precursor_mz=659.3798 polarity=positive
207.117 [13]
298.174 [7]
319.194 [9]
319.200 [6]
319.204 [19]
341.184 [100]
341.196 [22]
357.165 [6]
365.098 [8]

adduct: [2M+Na]+
neutral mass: 318.1943
formula: C18H26N2O3
fragments: 341.184 C18H26N2NaO3+
smiles: CC(=O)Nc1ccc(CC(=O)N(C)C2CCC(CO)CC2)cc1
instrument: Bruker timsTOF Pro 2
collision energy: 40 eV
